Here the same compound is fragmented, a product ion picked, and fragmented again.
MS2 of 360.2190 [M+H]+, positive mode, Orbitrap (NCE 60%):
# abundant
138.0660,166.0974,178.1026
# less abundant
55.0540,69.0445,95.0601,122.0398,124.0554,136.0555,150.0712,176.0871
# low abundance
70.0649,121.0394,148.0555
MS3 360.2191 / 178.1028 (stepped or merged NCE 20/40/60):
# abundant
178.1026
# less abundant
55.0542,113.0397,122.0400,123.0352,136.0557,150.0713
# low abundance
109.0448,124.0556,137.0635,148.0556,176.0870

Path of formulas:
C19H27FN5O+, minus C8H14N4O gives C11H13FN+
formula	C19H26FN5O
smiles	CCn1nc(C)c(NC(=O)NC2CCCN(c3ccccc3F)C2)c1C
